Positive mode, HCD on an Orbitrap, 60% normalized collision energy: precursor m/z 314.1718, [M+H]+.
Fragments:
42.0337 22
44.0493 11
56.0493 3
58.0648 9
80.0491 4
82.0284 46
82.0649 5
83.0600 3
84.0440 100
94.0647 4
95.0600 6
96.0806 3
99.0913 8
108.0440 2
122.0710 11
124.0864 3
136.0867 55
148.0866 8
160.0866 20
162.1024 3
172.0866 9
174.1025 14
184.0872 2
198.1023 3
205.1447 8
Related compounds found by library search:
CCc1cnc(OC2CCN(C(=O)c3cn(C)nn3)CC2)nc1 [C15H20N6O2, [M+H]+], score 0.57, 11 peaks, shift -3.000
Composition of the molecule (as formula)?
C15H19N7O
Note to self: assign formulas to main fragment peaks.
174.1025 C10H12N3+; 160.0866 C9H10N3+; 136.0867 C7H10N3+; 44.0493 C2H6N+; 42.0337 C2H4N+
Proposed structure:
Cc1ccnc(N2CC3CN(C(=O)c4cn(C)nn4)CC3C2)n1
